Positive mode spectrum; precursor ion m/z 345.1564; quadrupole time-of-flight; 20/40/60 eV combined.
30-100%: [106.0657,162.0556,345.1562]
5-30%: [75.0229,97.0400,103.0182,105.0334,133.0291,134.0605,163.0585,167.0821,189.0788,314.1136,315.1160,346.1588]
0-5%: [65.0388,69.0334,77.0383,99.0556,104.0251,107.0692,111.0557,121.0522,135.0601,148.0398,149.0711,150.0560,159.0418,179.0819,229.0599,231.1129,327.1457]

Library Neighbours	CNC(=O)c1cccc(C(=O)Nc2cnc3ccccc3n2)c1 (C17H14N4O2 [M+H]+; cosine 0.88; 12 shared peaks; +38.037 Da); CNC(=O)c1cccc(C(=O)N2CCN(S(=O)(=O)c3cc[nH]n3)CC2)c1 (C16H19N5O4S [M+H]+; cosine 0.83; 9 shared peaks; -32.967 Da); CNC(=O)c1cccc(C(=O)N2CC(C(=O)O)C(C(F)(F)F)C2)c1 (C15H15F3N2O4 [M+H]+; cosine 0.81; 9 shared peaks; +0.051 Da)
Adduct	[M+H]+
Formula	C17H20N4O4
Diagnostic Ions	105.0334 = benzoyl
Smiles	CNC(=O)c1cccc(C(=O)NC2COCC2Oc2cnn(C)c2)c1
